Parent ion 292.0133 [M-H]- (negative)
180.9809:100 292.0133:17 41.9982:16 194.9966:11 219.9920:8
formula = C12H8ClN3O4
smiles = O=C1CCC(N2C(=O)c3ccnc(Cl)c3C2=O)C(=O)N1
instrument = Orbitrap ID-X
collision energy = 30% (normalized)
